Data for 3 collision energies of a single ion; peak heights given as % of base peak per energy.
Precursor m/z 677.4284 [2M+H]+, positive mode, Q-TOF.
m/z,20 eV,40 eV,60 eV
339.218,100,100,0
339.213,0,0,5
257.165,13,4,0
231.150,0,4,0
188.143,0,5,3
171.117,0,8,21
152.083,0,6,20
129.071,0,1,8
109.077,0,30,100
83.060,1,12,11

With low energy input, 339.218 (C20H27N4O+) is the prominent product ion; with high energy input, 109.077 (C6H9N2+) is.
FORMULA: C20H26N4O
SMILES: CC(NC(=O)NCC1CC12CCCc1ccccc12)c1cnn(C)c1
